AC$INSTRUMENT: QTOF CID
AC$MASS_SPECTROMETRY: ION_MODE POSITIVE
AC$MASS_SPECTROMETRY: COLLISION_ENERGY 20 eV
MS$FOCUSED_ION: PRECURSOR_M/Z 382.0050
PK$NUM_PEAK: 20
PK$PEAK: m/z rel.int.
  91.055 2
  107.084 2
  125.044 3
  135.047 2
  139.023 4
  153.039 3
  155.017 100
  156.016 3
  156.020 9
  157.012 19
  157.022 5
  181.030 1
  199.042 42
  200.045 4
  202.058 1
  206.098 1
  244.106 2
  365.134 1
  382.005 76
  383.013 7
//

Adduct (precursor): [M+Na]+
What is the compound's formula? C15H15Cl2NO3S
Assign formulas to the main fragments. 199.042 C9H11O3S+; 155.017 C7H7O2S+; 153.039 C8H9OS+
What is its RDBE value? 8
Structure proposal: CCOc1ccc(C)cc1S(=O)(=O)Nc1cc(Cl)ccc1Cl
Name: N-(2,5-dichlorophenyl)-2-ethoxy-5-methylbenzene-1-sulfonamide
